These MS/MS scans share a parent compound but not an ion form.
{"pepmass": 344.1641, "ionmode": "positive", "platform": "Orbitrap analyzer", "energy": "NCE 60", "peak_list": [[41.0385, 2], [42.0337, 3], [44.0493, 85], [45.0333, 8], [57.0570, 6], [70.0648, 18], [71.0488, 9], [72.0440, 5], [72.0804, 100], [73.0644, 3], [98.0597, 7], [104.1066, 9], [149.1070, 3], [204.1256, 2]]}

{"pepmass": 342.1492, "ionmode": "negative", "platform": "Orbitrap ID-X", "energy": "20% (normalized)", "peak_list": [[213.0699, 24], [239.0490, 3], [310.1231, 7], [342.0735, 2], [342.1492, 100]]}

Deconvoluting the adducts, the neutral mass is 343.1568 from 344.1641 as [M+H]+; 343.1565 from 342.1492 as [M-H]-.
FORMULA: C15H25N3O4S
FRAGMENTS: from the [M-H]- precursor, 310.1231 C14H20N3O3S-, 213.0699 C9H13N2O2S-
SMILES: COCCCN(C)C(=O)Nc1ccc(S(=O)(=O)N(C)C)c(C)c1
